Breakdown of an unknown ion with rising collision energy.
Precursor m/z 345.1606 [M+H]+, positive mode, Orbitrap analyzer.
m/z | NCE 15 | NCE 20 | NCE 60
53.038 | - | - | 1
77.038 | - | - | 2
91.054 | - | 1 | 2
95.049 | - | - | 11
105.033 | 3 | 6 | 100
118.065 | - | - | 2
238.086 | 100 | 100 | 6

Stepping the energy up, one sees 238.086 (C15H12NO2+) lose its lead to 105.033 (C7H5O+).
Question: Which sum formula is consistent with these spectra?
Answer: C22H20N2O2
Question: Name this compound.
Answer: 2-[benzoyl(methyl)amino]-N-benzylbenzamide
Question: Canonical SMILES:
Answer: CN(C(=O)c1ccccc1)c1ccccc1C(=O)NCc1ccccc1
